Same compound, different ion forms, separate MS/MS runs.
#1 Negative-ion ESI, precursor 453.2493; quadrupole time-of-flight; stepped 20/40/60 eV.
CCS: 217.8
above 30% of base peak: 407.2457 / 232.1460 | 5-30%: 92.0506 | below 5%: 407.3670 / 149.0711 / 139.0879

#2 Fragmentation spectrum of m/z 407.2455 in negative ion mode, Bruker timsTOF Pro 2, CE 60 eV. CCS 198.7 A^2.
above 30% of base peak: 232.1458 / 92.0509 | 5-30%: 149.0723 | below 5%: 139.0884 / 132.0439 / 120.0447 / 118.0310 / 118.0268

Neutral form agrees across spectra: 408.2511 from 453.2493 as [M+HCOO]-; 408.2528 from 407.2455 as [M-H]-.
FORMULA: C24H32N4O2
FRAGMENTS: from the [M+HCOO]- precursor, 407.2457 C24H31N4O2-, 232.1460 C13H18N3O-, 92.0506 C6H6N-
SMILES: CC(C)C(NC(=O)NC1CCN(CC(=O)Nc2ccccc2)CC1)c1ccccc1
